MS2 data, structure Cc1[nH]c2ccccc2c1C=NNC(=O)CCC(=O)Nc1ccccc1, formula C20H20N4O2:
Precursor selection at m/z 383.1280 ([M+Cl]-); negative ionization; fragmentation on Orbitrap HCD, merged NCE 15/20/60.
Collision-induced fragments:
mz <- c(41.998, 92.050, 98.024, 130.066, 146.060, 155.061, 157.076, 172.087, 254.092, 347.151)
intensity <- c(3, 10, 15, 2, 4, 67, 5, 18, 5, 100)
ion <- c("CNO-", "C6H6N-", "C4H4NO2-", "C9H8N-", "C9H8NO-", "C10H7N2-", "C10H9N2-", "C10H10N3-", "C14H12N3O2-", "C20H19N4O2-")
